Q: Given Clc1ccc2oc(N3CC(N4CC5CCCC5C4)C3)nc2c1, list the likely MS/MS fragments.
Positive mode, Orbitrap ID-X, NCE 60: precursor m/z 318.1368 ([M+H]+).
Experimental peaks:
mz: 42.034,44.049,56.049,58.065,67.054,70.065,79.054,81.069,93.069,95.085,124.112,126.994,136.112,138.127,150.127,154.005,167.013,181.016,207.032
rel_int: 2,8,4,14,8,2,3,27,4,19,100,2,5,6,14,3,4,35,10
ann: C2H4N+,C2H6N+,C3H6N+,C3H8N+,C5H7+,C4H8N+,C6H7+,C6H9+,C7H9+,C7H11+,C8H14N+,-,C9H14N+,C9H16N+,C10H16N+,C7H5ClNO+,-,C8H6ClN2O+,C10H8ClN2O+
